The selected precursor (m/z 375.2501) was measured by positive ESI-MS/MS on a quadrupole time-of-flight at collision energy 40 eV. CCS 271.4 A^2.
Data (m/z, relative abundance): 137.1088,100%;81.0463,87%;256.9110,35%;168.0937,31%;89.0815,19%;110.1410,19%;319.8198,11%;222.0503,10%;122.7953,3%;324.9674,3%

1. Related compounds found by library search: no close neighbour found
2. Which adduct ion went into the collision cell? [M+H]+
3. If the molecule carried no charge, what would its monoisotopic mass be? 374.2430
4. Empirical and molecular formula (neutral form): C19H30N6O2
5. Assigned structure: Cc1noc(C)c1CNC(=O)N1CCN(Cc2cnn(C(C)(C)C)c2)CC1
